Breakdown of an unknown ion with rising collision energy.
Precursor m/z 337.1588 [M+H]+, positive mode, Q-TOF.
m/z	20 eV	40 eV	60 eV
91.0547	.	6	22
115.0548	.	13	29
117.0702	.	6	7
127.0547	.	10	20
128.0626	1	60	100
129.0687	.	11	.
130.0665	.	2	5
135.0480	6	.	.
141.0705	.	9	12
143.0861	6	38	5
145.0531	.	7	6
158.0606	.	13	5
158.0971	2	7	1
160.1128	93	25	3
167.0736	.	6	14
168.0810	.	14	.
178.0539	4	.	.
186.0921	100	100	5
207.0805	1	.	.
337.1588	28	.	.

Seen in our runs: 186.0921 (C12H12NO+) tops the low-energy scan, 128.0626 (C10H8+) tops the high-energy scan.
{"fragments": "186.0921 C12H12NO+; 168.0810 C12H10N+; 160.1128 C11H14N+; 158.0606 C10H8NO+; 143.0861 C11H11+; 141.0705 C11H9+; 128.0626 C10H8+; 127.0547 C10H7+", "formula": "C17H24N2O3S", "smiles": "CC(CCS(C)(=O)=O)NC(=O)N1CCC=C(c2ccccc2)C1"}
